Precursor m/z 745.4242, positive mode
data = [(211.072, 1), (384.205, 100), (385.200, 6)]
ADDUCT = [2M+Na]+
FORMULA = C20H28FN3O2
INSTRUMENT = Bruker timsTOF Pro 2
COLLISION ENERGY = 20/40/60 eV combined
CCS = 271.7
